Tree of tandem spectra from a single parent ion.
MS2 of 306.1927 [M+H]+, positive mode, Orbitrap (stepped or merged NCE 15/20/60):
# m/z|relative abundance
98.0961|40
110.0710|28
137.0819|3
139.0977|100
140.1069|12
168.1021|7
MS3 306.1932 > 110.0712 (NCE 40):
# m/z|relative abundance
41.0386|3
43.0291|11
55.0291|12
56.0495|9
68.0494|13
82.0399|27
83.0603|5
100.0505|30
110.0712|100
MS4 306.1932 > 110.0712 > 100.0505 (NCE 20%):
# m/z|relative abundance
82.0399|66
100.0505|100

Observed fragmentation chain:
C15H24N5O2+ -(C10H16N2O2)-> C5H8N3+
{"formula": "C15H23N5O2", "smiles": "CC(=O)NC1(C(=O)N2CCC(c3ncn[nH]3)C2)CCCCC1"}
